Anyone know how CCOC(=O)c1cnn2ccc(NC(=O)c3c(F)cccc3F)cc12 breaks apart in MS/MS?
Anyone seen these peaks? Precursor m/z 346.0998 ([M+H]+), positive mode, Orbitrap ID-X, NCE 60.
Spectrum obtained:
ABUNDANT [>30%]: m/z 141.0146
LESS ABUNDANT [5-30%]: m/z 135.0552	161.0346	162.0187	179.0453
LOW ABUNDANCE [<5%]: m/z 112.0391	126.0548	133.0396	140.0306	151.0501	318.0689
